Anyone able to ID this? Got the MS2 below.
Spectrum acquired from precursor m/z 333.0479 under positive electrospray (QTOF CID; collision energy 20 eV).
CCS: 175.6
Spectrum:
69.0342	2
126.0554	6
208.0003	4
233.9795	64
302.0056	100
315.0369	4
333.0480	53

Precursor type [M+H]+; M(neutral) = 333.0479 - 1.0073 = 332.0406 Da.
Mass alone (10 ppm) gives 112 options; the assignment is C14H12N4O2S2, error +1.4 ppm, RDBE 11.
So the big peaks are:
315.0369 C14H11N4OS2+, loss of water (H2O)
302.0056 C13H8N3O2S2+, loss of methylamine (CH5N)
233.9795 C9H4N3OS2+, loss of C5H9NO
208.0003 C8H6N3S2+, loss of C6H7NO2
126.0554 C6H8NO2+, loss of C8H5N3S2
Which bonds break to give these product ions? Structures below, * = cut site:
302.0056 *C(=O)C1(C(=O)Nc2nc3ccc4scnc4c3s2)CC1
233.9795 *C(=O)Nc1nc2ccc3scnc3c2s1
208.0003 *Nc1nc2ccc3scnc3c2s1
126.0554 *C(=O)C1(C(=O)NC)CC1
Conclusion: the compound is O=C(NC)C1(C(=O)Nc2nc3ccc4scnc4c3s2)CC1, formula C14H12N4O2S2.
